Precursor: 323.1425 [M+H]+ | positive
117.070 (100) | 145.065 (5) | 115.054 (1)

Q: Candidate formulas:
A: C16H22N2O3S (+0.3 ppm), C24H18O (-1.7 ppm), C10H23N6O2PS (+3.5 ppm); 21 CHNOPSFCl formulas within 5 ppm
Q: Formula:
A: C16H22N2O3S
Q: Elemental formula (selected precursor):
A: C16H23N2O3S+
Q: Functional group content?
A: amide, sulfonamide, benzene ring, piperazine
Q: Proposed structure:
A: CCS(=O)(=O)N1CCN(C(=O)C2(c3ccccc3)CC2)CC1
Q: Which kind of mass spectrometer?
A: Orbitrap ID-X
Q: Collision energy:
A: NCE 30
